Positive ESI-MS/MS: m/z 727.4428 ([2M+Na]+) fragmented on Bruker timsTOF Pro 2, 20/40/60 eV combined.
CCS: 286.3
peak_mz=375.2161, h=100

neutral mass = 352.2263
formula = C21H28N4O
